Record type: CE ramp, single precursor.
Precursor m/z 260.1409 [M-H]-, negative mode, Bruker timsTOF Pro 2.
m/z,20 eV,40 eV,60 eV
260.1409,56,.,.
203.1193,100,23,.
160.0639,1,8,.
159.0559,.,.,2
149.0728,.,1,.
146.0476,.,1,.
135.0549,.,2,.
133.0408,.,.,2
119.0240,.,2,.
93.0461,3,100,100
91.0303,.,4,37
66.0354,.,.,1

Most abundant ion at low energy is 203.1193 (C12H15N2O-); at high energy it is 93.0461 (C5H5N2-).
1. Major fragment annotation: 203.1193 C12H15N2O-; 93.0461 C5H5N2-; 91.0303 C5H3N2-
2. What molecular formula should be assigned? C14H19N3O2
3. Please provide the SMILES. CCCC1CC1C(=O)Nc1cccc(C(=O)NC)n1
